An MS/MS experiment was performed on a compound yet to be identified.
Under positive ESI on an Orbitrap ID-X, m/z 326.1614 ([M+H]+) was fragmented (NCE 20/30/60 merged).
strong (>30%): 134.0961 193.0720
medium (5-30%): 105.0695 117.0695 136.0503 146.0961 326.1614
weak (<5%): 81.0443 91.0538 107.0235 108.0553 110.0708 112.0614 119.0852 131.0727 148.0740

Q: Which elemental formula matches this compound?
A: C17H19N5O2
Q: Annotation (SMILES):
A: Cn1c(=O)c2[nH]c(CN3CCc4ccccc4C3)nc2n(C)c1=O
